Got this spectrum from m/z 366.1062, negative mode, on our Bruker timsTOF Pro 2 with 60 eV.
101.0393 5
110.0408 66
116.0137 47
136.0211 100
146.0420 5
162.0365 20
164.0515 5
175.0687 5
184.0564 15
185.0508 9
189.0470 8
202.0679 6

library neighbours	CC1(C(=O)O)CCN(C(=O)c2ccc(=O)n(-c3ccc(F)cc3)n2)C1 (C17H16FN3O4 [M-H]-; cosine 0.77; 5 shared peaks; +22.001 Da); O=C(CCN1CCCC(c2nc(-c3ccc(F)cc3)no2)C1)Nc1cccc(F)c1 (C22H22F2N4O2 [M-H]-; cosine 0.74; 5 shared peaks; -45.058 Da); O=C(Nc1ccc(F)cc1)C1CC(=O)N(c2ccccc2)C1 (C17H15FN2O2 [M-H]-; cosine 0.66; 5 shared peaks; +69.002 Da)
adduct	[M-H]-
formula	C20H15F2N3O2
fragments	189.0470 C10H6FN2O-; 164.0515 C9H7FNO-; 162.0365 C9H5FNO-; 101.0393 C8H5-
rdbe	14
name	1-(4-fluorophenyl)-N-[2-(3-fluorophenyl)cyclopropyl]-6-oxo-1,6-dihydropyridazine-3-carboxamide
smiles	O=C(NC1CC1c1cccc(F)c1)c1ccc(=O)n(-c2ccc(F)cc2)n1
